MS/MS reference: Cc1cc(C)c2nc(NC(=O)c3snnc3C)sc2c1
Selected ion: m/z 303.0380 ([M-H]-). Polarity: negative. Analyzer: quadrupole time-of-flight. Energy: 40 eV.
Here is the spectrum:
strong (>30%): 70.997 162.038 [C9H8NS-] 215.065
medium (5-30%): 176.042 [C9H8N2S-]
weak (<5%): 186.036
CCS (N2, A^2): 171.1
